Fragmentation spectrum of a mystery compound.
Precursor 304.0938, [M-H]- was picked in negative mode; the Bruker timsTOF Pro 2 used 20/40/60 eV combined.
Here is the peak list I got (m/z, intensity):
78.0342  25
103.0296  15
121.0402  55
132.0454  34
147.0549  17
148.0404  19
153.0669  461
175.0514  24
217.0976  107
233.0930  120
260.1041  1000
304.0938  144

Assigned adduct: [M-H]-. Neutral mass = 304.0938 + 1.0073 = 305.1011 Da.
Tolerance 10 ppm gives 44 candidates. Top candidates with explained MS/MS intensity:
C14H15N3O5 -0.3 ppm, 88%
C12H17F2N3O2S +0.4 ppm, 88%
C13H21FNO2PS -1.3 ppm, 62%
C12H14F3N3O3 +7.7 ppm, 35%
Fragment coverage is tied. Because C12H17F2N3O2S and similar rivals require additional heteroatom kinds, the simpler C14H15N3O5 is chosen (-0.3 ppm; RDBE 9).
The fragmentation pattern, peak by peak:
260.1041 C13H14N3O3-, loss of carbon dioxide (CO2)
217.0976 C12H13N2O2-, loss of C2HNO3
153.0669 C7H9N2O2-, loss of C7H5NO3
132.0454 C8H6NO-, loss of C6H8N2O4
121.0402 C6H5N2O-, loss of C8H9NO4
Fragment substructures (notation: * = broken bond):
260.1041 *c1ccc(C(=O)NC2CC(=O)N(C(C)C)C2=O)cn1
153.0669 *NC1CC(=O)N(C(C)C)C1=O
121.0402 *NC(=O)c1ccc(*)nc1
The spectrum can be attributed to 5-{[2,5-dioxo-1-(propan-2-yl)pyrrolidin-3-yl]carbamoyl}pyridine-2-carboxylic acid, C14H15N3O5, CC(C)N1C(=O)CC(NC(=O)c2ccc(C(=O)O)nc2)C1=O.
